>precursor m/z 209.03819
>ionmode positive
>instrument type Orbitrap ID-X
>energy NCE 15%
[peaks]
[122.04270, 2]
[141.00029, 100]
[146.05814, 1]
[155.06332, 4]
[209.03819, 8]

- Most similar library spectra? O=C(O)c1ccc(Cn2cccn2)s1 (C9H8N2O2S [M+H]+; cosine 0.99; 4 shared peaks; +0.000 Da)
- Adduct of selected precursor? [M+H]+
- Neutral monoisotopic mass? 208.0306
- Elemental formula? C9H8N2O2S
- Which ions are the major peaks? 141.00029 C6H5O2S+
- How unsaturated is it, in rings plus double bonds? 7
- Canonical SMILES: s1cc(Cn2cccn2)cc1C(=O)O
